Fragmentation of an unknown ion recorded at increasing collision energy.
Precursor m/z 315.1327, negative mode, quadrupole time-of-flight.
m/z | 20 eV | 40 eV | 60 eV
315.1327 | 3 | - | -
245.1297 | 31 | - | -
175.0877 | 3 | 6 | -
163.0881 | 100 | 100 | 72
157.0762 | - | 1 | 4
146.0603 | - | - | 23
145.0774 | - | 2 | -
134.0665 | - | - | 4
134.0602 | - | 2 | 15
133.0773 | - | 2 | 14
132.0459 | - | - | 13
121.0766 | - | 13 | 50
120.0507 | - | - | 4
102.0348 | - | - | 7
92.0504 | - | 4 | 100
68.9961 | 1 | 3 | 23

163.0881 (C9H11N2O-) is most intense at low collision energy but is overtaken by 92.0504 (C6H6N-) at high collision energy.
Question: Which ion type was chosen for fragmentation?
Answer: [M-H]-
Question: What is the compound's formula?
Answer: C15H19F3N2O2
Question: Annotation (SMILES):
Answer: CC(=O)Nc1ccccc1CN1CCC(O)(C(F)(F)F)CC1
